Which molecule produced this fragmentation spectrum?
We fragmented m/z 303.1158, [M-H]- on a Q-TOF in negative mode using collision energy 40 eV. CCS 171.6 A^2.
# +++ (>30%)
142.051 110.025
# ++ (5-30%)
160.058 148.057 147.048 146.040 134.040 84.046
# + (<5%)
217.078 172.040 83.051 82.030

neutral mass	304.1223
precursor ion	C16H16FN2O3-
formula	C16H17FN2O3
rdbe	9
groups	ester; amide; methoxy; benzene ring; indole; aryl fluoride
smiles	COC(=O)C1CC1C(=O)NCCc1c[nH]c2ccc(F)cc12
